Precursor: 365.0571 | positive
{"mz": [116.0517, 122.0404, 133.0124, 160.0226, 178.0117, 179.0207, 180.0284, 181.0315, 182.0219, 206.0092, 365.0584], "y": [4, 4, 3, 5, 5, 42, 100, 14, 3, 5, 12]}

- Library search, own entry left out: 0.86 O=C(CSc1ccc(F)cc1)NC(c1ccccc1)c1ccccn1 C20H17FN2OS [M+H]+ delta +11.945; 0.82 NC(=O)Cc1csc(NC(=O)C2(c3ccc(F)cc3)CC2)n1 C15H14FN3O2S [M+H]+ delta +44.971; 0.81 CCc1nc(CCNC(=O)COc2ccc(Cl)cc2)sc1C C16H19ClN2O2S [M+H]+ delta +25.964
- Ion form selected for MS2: [M+H]+
- Formula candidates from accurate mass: C17H11F3N2O2S (+1.3 ppm), C15H22ClO2PS2 (+3.0 ppm), C12H9ClF4N6O (+9.8 ppm); 166 CHNOPSFCl formulas within 10 ppm
- Which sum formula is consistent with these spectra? C17H11F3N2O2S
- From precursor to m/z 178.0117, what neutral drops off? C8H7F2NO2
- Write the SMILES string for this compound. COc1c(F)cc(NC(=O)c2cnc(-c3ccccc3F)s2)cc1F
- Best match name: N-(3,5-difluoro-4-methoxyphenyl)-2-(2-fluorophenyl)-1,3-thiazole-5-carboxamide
- MS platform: Bruker timsTOF Pro 2
- Energy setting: 40 eV
- CCS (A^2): 179.8
